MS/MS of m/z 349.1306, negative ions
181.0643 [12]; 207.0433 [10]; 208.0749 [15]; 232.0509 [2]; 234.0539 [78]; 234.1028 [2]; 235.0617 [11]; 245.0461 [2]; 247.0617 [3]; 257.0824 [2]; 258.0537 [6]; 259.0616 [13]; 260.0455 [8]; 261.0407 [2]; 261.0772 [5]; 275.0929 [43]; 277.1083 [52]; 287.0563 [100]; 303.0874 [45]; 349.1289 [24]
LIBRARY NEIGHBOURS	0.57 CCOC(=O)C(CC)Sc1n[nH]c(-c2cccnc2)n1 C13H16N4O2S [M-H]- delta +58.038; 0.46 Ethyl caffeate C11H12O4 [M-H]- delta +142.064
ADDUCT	[M-H]-
FORMULA	C19H18N4O3
NEUTRAL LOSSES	C2H6O (ethanol) to 303.0874
GROUPS	ester, amide, benzene ring, pyrimidine
SMILES	C=C(C)C(=O)Nc1cccc(-c2ncnc3[nH]cc(C(=O)OCC)c23)c1
NAME	JAK3-IN-6
INSTRUMENT	Orbitrap ID-X, MSn scans merged into one pseudo-MS2
COLLISION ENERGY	merged NCE 20/40/45/60
